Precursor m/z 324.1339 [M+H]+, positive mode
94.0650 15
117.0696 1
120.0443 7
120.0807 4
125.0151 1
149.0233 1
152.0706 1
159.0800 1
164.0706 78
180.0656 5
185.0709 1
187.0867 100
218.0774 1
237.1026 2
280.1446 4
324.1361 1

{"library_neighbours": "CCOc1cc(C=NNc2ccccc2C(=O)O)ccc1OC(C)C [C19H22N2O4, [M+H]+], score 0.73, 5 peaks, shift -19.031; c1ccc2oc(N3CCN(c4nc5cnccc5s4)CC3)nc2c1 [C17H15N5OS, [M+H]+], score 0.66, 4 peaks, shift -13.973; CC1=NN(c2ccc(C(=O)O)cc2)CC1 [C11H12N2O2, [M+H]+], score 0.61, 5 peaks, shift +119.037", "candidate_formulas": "C18H17N3O3 (-1.1 ppm), C14H21F3NO2P (+1.3 ppm), C18H20ClF2N (+4.3 ppm); 21 CHNOPSFCl formulas within 5 ppm", "formula": "C18H17N3O3", "fragments": "187.0867 C11H11N2O+, 164.0706 C9H10NO2+, 120.0807 C8H10N+, 120.0443 C7H6NO+, 94.0650 C6H8N+", "rdbe": "12", "smiles": "Cc1ccc(C(=O)OCCn2c(C)nc3ccccc3c2=O)cn1", "instrument": "Orbitrap ID-X", "collision_energy": "NCE 30"}
